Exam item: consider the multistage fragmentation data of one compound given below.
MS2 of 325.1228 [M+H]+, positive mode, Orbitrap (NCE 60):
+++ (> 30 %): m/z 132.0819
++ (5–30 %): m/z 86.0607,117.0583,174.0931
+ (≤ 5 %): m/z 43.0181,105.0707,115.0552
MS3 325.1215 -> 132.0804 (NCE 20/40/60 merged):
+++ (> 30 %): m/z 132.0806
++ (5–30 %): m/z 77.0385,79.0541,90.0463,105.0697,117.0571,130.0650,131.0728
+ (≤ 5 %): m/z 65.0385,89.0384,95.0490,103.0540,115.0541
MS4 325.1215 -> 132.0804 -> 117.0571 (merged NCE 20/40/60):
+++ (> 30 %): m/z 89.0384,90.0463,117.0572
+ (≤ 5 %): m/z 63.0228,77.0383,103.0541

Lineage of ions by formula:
C15H21N2O4S+ -(C6H11NO4S)-> C9H10N+ -(CH3)-> C8H7N+
{"formula": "C15H20N2O4S", "name": "1-[5-METHYL-6-(MORPHOLINE-4-SULFONYL)-2,3-DIHYDRO-1H-INDOL-1-YL]ETHAN-1-ONE", "smiles": "CC(=O)N1CCc2cc(C)c(S(=O)(=O)N3CCOCC3)cc21"}
